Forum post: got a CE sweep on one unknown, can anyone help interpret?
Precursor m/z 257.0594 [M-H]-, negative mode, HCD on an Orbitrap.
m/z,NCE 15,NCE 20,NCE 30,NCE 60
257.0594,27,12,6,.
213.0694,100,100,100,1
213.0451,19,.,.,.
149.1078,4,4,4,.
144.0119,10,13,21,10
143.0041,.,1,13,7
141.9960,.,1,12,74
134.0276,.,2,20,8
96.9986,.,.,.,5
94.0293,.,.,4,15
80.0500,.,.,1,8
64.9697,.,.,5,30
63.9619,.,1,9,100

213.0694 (C9H13N2O2S-) dominates at low energy and 63.9619 (O2S-) at high energy.
Formula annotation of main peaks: 213.0694 C9H13N2O2S-; 213.0451 C9H11NO3S-; 144.0119 C5H6NO2S-; 143.0041 C5H5NO2S-; 141.9960 C5H4NO2S-; 134.0276 C4H8NO2S-; 94.0293 C5H4NO-; 64.9697 HO2S-
From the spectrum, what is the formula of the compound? C10H14N2O4S
Resolved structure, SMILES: Cn1cc(S(=O)(=O)N2CCCC2)cc1C(=O)O
